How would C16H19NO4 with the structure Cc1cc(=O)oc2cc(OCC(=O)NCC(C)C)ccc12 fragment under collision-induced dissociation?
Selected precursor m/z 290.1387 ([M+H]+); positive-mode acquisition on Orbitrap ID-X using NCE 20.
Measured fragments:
major (above 30% of base peak):
290.139; 177.055
moderate (5-30%):
114.091
minor (below 5%):
86.096; 163.075; 72.081; 189.055; 57.070
